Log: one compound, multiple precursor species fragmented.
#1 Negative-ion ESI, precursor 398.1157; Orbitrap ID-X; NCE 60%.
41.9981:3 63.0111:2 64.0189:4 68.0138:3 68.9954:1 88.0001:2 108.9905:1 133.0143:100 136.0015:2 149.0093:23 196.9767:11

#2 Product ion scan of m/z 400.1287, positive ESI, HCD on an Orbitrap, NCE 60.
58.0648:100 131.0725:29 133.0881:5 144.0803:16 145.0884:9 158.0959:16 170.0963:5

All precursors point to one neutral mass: 399.1230 from 398.1157 as [M-H]-, 399.1214 from 400.1287 as [M+H]+.
{"formula": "C18H20F3N3O2S", "fragments": "from the [M-H]- precursor, 196.9767 C5H2F3NO2S-; 64.0189 C4H2N-", "smiles": "c1c(C)ccc2c1C1CN(C)CCC1N2S(=O)(=O)c1c[nH]c(C(F)(F)F)c1"}
